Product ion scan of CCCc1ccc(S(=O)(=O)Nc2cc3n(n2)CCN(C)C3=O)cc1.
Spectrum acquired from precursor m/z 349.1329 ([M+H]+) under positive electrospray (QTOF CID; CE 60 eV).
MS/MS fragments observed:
91.055	48
95.048	100
123.043	19
156.069	10
157.072	11
165.078	87
169.065	32
170.075	19
183.080	11
197.096	11
198.101	12
267.124	13
Collision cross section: 189.2
